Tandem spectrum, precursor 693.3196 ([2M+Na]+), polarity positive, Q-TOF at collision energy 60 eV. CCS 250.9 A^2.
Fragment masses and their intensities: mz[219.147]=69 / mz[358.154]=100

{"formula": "C17H22FN3O3", "fragments": "358.154 C17H22FN3NaO3+; 219.147 C11H20N2NaO+", "smiles": "O=C(NC1CCC(C(=O)N2CCCCC2)C1)c1cc(F)cnc1O"}
